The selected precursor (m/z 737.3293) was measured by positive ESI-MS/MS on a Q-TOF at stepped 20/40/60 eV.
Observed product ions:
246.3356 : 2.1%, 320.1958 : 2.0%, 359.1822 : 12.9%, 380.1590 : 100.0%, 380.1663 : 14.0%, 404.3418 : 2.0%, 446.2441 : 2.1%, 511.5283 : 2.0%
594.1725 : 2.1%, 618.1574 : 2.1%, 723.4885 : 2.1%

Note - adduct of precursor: [2M+Na]+
Elemental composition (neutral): C19H23N3O4
Total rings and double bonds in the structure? 10
